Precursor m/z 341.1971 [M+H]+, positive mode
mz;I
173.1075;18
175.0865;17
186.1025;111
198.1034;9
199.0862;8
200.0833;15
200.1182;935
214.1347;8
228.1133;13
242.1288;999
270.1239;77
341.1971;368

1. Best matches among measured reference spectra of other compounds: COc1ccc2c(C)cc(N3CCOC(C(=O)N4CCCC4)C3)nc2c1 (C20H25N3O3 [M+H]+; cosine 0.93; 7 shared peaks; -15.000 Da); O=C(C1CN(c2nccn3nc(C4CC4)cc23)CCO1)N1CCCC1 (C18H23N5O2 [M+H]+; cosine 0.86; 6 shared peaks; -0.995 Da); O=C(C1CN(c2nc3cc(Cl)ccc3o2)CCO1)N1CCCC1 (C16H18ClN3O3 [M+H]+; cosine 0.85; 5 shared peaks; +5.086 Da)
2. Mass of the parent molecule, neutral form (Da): 340.1899
3. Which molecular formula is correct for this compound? C19H24N4O2
4. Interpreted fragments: 242.1288 C14H16N3O+, 200.1182 C12H14N3+, 186.1025 C11H12N3+
5. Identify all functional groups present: amide, pyridine, morpholine, pyrrolidine
6. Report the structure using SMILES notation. Cc1cc(C)c2ccc(N3CCOC(C(=O)N4CCCC4)C3)nc2n1
7. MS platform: Orbitrap ID-X
8. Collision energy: NCE 45%
